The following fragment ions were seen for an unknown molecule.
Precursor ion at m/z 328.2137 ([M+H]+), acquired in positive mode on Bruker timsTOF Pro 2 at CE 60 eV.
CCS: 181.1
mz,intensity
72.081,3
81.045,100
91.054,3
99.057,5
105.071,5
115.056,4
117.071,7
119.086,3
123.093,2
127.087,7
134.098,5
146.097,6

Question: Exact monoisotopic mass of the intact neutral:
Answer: 327.2059
Question: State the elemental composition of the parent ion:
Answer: C18H26N5O+
Question: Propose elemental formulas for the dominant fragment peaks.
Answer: 146.097 C10H12N+, 134.098 C9H12N+, 127.087 C6H11N2O+, 117.071 C9H9+, 115.056 C9H7+, 105.071 C8H9+, 91.054 C7H7+, 81.045 C4H5N2+
Question: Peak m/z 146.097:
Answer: C10H12N+
Question: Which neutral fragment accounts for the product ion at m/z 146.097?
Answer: C8H14N4O
Question: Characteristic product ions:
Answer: 91.054 = benzyl/tropylium
Question: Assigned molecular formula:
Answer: C18H25N5O
Question: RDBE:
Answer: 9
Question: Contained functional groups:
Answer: tertiary amine, urea, benzene ring, pyrazole
Question: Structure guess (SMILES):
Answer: CCC(CNC(=O)NCc1cc[nH]n1)N1CCc2ccccc2C1
